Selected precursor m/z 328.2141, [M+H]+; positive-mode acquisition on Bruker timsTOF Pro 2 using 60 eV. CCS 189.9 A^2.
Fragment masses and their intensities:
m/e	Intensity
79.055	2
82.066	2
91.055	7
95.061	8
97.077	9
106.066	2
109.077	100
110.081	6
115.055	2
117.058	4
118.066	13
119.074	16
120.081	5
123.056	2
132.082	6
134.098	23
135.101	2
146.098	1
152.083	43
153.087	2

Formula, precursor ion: C18H26N5O+. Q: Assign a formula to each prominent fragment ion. 152.083 C7H10N3O+, 134.098 C9H12N+, 119.074 C8H9N+, 118.066 C8H8N+, 109.077 C6H9N2+, 97.077 C5H9N2+, 95.061 C5H7N2+, 91.055 C7H7+. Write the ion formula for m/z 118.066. C8H8N+. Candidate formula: C18H25N5O. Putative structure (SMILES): Cc1cc(CNC(=O)N2CCN(c3ccccc3C)CC2)n(C)n1.
